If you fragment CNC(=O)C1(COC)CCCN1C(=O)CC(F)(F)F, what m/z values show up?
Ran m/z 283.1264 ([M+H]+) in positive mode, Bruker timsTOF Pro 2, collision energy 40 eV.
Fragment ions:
82.066  23, 84.082  3, 85.066  3,
100.077  7, 110.061  4, 111.006  11,
114.092  100, 123.093  4, 192.064  4,
208.059  4, 210.074  2, 224.090  3
CCS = 153.0
